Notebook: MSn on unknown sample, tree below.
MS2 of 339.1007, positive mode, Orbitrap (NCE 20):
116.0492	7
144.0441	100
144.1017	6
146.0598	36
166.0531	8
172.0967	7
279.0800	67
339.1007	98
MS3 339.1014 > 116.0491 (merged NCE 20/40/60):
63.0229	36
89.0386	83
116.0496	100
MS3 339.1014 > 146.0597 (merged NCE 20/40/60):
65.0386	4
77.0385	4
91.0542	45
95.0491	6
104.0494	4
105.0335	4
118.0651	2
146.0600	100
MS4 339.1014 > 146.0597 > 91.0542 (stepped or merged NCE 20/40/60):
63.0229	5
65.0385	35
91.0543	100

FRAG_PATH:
C15H19N2O5S+ -(C7H13NO5S)-> C8H6N+
C15H19N2O5S+ -(C6H11NO4S)-> C9H8NO+ -(C2HNO)-> C7H7+
Ionization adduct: [M+H]+
State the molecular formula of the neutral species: C15H18N2O5S
Title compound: methyl (2S)-3-methyl-2-(2-phenyl-1,3-oxazole-5-sulfonamido)butanoate
Which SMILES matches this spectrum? O=S(=O)(NC(C(=O)OC)C(C)C)c1cnc(-c2ccccc2)o1
